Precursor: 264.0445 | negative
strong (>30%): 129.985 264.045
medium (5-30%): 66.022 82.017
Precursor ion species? [M-H]-
Possible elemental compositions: C11H11N3O3S (-1.3 ppm), C12H4FN7 (+2.1 ppm), C11H8F5NO (-3.1 ppm), C9H16NO4PS (-7.5 ppm); 34 CHNOPSFCl formulas within 10 ppm
From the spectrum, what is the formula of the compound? C11H11N3O3S
Formula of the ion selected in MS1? C11H10N3O3S-
Q: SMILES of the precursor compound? c1n[nH]cc1S(=O)(=O)N1CCOc2ccccc21
MS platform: Bruker timsTOF Pro 2
CE: stepped 20/40/60 eV
Collision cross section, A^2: 151.9
